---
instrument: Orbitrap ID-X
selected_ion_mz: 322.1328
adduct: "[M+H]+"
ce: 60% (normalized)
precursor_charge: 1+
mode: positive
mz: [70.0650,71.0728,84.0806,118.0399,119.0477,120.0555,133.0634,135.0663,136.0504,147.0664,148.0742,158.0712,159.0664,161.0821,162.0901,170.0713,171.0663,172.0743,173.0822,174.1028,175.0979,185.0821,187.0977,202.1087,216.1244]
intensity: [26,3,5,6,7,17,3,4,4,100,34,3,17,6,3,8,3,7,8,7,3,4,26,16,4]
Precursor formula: C14H20N5O2S+
Which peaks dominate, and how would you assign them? 187.0977 C10H11N4+, 148.0742 C7H8N4+, 147.0664 C7H7N4+
Substructure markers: 70.0650 = pyrrolinium (proline/pyrrolidine immonium)
Which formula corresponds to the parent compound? C14H19N5O2S
Substructure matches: aniline nitrogen, sulfonamide, pyrrolidine, pyrimidine
Structure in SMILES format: CN(C1CCN(c2ncnc3[nH]ccc23)C1)S(=O)(=O)C1CC1
